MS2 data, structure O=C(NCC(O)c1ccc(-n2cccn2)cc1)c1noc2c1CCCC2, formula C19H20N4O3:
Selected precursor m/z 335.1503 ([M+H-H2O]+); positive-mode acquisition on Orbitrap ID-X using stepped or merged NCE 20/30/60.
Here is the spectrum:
+++ (>30%): [157.0761 [C10H9N2+]	335.1504 [C19H19N4O2+]]
++ (5-30%): [67.0540	79.0540 [C6H7+]	94.0650 [C6H8N+]	95.0489	122.0601 [C7H8NO+]	124.0757 [C7H10NO+]	128.0619	130.0651	150.0550 [C8H8NO2+]	168.0658	169.0762 [C11H9N2+]	184.0872 [C11H10N3+]	186.1028 [C11H12N3+]	212.0821 [C12H10N3O+]]
